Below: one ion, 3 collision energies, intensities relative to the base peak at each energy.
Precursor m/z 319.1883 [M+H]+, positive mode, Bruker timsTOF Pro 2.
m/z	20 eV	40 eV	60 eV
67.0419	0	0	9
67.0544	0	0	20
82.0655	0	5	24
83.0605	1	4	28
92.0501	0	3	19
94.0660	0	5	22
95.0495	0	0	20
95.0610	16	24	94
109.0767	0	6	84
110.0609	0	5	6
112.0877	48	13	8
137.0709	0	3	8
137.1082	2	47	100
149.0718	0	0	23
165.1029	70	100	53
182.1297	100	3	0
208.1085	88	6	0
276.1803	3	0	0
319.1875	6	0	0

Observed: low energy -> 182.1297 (C9H16N3O+) base peak; high energy -> 137.1082 (C8H13N2+) base peak.
1. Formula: C15H22N6O2
2. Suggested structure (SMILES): CCc1n[nH]c(=O)c(CNC(=O)NCc2ccnn2C)c1CC
3. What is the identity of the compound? 1-[(5,6-diethyl-3-oxo-2,3-dihydropyridazin-4-yl)methyl]-3-[(1-methyl-1H-pyrazol-5-yl)methyl]urea
